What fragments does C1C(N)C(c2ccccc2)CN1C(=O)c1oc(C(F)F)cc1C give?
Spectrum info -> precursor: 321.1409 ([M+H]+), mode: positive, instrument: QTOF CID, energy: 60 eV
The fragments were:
BEGIN PEAKS
159.026   100.0 "C7H5F2O2+"
131.031   6.0 "C6H5F2O+"
128.062   4.6 "C10H8+"
115.055   2.5 "C9H7+"
109.029   9.8 "C6H5O2+"
108.021   2.9 "C6H4O2+"
103.036   7.5 "C5H5F2+"
95.030   6.5
91.055   4.1 "C7H7+"
83.030   23.2
77.021   13.8
75.024   2.5
END PEAKS
